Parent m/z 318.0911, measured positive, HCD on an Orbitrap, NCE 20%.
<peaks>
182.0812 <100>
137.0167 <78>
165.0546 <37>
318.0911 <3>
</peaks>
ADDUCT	[M+H]+
NEUTRAL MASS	317.0834
FORMULA	C15H15N3O3S
PRECURSOR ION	C15H16N3O3S+
RDBE	10
GROUPS	amide, methoxy, benzene ring, pyridine
SMILES	COc1cccc(OC)c1C(=O)NC(=S)Nc1cccnc1
NAME	2,6-dimethoxy-N-(pyridin-3-ylcarbamothioyl)benzamide
